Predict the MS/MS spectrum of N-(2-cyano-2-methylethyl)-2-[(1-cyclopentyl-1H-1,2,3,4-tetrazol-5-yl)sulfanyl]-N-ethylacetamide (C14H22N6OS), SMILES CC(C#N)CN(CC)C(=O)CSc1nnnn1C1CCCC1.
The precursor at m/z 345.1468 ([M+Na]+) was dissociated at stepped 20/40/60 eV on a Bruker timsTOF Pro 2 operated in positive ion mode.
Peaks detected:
106.028 : 28
133.074 : 140
135.089 : 461
162.079 : 25
175.086 : 42
207.055 : 299
208.065 : 441
211.065 : 28
249.078 : 51
317.130 : 78
317.142 : 113
317.147 : 135
345.148 : 1000
CCS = 179.4
